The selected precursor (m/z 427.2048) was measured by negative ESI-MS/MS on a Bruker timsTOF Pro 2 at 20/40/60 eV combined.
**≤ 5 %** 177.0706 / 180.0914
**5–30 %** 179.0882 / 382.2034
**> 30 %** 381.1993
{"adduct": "[M+HCOO]-", "formula": "C23H27FN2O2", "precursor_ion": "C24H28FN2O4-", "fragments": "381.1993 C23H26FN2O2-, 179.0882 C11H12FO-", "smiles": "CC(CNC(=O)C1(c2ccc(F)cc2)CCOCC1)N1CCc2ccccc21"}
